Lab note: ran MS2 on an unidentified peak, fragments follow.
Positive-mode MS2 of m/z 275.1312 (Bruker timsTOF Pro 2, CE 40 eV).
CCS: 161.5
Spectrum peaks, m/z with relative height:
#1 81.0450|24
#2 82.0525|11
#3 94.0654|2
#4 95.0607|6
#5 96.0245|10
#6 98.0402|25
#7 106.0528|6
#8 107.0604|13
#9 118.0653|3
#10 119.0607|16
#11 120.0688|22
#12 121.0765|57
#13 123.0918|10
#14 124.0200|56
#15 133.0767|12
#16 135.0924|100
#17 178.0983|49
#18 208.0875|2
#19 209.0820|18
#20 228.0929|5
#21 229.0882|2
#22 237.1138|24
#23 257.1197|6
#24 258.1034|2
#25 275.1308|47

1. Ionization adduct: [M+H]+
2. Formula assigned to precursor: C14H16FN4O+
3. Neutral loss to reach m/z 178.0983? C5H4FN
4. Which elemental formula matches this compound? C14H15FN4O
5. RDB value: 9
6. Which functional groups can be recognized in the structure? amide, pyridine, imidazole, aryl fluoride
7. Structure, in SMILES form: O=C(NCC1CCn2ccnc2C1)c1ccncc1F
